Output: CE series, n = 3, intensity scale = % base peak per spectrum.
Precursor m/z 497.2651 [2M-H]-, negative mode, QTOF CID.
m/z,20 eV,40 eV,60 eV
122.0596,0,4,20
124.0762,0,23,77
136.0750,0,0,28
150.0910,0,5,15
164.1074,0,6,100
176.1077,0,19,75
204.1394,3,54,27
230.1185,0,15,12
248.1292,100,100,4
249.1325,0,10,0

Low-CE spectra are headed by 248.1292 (C14H18NO3-); high-CE spectra are headed by 164.1074 (C10H14NO-).
{"fragments": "248.1292 C14H18NO3-; 230.1185 C14H16NO2-; 204.1394 C13H18NO-; 176.1077 C11H14NO-; 164.1074 C10H14NO-; 150.0910 C9H12NO-; 136.0750 C8H10NO-; 124.0762 C7H10NO-", "formula": "C14H19NO3", "smiles": "CC1(C(=O)NC2CC2C2CC2C(=O)O)CC(=C)C1", "name": "(1RS,1'RS&,2RS,2'RS&)-2'-(1-methyl-3-methylidenecyclobutaneamido)-[1,1'-bi(cyclopropane)]-2-carboxylic acid"}
